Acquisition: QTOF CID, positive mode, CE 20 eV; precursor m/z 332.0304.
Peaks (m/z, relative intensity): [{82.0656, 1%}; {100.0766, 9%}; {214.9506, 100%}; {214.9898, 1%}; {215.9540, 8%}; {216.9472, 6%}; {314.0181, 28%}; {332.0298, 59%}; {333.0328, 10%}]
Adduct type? [M+H]+
Label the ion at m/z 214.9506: C8H5BrFO+
What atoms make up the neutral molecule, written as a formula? C13H15BrFNO3
What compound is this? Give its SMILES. c1(Br)ccc(F)c(C(=O)N2CC(O)CC(O)C2)c1C
